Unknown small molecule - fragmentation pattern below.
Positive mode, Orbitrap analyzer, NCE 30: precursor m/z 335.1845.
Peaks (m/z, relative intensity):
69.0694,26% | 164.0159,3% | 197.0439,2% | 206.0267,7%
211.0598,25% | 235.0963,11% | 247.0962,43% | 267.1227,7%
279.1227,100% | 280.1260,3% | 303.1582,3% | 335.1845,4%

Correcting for [M+H]+, the parent compound comes out at 335.1845 - 1.0073 = 334.1772 Da.
Of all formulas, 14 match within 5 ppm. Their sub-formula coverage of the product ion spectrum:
C17H28F2O2S -1.7 ppm, 94%
C13H19FN10 -1.8 ppm, 70%
C19H26O5 -2.4 ppm, 94%
C12H26N6O3S -4.4 ppm, 92%
Result: C19H26O5 (-2.4 ppm, RDBE 7). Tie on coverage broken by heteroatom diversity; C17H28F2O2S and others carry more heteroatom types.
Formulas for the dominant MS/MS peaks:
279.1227 C15H19O5+, loss of C4H8
267.1227 C14H19O5+, loss of C5H8
247.0962 C14H15O4+, loss of C5H12O
235.0963 C13H15O4+, loss of C6H12O
211.0598 C10H11O5+, loss of C9H16
69.0694 C5H9+, loss of C14H18O5
Conclusion: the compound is O(C)c1c2c(c(C(=O)OC)c3c1OC(C)(C)CC3)CCC(C)(C)O2, formula C19H26O5.
